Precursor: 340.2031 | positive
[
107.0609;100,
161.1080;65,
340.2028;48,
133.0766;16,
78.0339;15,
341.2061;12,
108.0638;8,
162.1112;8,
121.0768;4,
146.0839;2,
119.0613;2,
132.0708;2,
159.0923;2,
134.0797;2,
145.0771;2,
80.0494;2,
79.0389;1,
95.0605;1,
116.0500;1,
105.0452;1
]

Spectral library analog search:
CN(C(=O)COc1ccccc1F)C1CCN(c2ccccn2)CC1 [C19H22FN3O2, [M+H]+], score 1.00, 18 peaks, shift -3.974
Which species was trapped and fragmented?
[M+H]+
exact_mass_neutral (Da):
339.1947
Possible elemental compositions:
C14H27F2N3O4 (-3.4 ppm), C20H25N3O2 (+3.4 ppm), C13H22FN9O (+7.9 ppm), C14H30ClN3O4 (+9.8 ppm); 28 CHNOPSFCl formulas within 10 ppm
Which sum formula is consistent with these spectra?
C20H25N3O2
What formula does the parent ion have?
C20H26N3O2+
Determine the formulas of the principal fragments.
161.1080 C10H13N2+, 133.0766 C8H9N2+, 107.0609 C6H7N2+
What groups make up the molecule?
amide, benzene ring, pyridine, piperidine
Give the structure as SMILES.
c1cccnc1N1CCC(N(C)C(=O)COc2ccccc2C)CC1
Name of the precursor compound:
N-methyl-2-(2-methylphenoxy)-N-[1-(pyridin-2-yl)piperidin-4-yl]acetamide
MS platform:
Bruker timsTOF Pro 2
CE:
stepped 20/40/60 eV
Collision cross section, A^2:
175.7
